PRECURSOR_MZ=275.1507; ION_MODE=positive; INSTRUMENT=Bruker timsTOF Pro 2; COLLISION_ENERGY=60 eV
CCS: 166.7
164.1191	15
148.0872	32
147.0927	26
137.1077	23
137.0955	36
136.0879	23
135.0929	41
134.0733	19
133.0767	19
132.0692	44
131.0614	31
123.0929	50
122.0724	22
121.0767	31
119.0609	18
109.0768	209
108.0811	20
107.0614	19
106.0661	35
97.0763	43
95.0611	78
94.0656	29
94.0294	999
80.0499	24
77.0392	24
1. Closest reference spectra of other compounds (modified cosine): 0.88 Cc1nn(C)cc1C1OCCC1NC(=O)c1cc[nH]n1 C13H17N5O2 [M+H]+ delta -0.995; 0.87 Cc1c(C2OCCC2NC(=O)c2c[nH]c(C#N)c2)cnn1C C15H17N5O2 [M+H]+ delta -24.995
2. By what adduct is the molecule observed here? [M+H]+
3. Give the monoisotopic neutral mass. 274.1430
4. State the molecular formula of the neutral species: C14H18N4O2
5. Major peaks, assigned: 109.0768 C6H9N2+; 95.0611 C5H7N2+; 94.0294 C5H4NO+
6. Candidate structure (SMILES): Cc1c(C2OCCC2NC(=O)c2cc[nH]c2)cnn1C
